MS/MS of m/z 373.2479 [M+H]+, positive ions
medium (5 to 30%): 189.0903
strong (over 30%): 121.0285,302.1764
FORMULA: C22H32N2O3
SMILES: NC1CCOC(C2CCN(C(=O)c3cccc(OC4CCCC4)c3)CC2)C1
NAME: 2-{1-[3-(cyclopentyloxy)benzoyl]piperidin-4-yl}oxan-4-amine
INSTRUMENT: Bruker timsTOF Pro 2
COLLISION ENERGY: 40 eV
CCS: 201.6
